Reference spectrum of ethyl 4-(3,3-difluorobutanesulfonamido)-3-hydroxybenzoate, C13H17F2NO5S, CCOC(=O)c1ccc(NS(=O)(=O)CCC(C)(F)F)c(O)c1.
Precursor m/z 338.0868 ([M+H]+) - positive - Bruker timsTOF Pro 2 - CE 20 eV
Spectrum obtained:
strong (>30%): 152.035 153.042 [C7H7NO3+] 181.073 [C9H11NO3+] 310.056 [C11H14F2NO5S+]
medium (5-30%): 109.053 [C6H7NO+] 122.061 [C7H8NO+] 137.084 [C8H11NO+] 166.050 [C8H8NO3+] 178.050 [C9H8NO3+] 180.066 [C9H10NO3+] 200.001 [C7H6NO4S+] 206.080 [C9H14F2NS+] 246.095 270.044 [C11H12NO5S+] 292.046 [C11H12F2NO4S+] 338.087 [C13H18F2NO5S+]
